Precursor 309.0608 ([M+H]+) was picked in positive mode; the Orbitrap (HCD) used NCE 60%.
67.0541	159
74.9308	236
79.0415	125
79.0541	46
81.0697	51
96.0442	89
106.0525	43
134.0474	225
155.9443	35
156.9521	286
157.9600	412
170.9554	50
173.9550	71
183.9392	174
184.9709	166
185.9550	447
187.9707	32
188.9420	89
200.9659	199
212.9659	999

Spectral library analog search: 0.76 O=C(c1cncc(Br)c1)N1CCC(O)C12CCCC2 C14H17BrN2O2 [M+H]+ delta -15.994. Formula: C14H17BrN2O. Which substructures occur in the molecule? amide; pyridine; aryl bromide. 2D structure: O=C(NCCC1=CCCCC1)c1cncc(Br)c1.
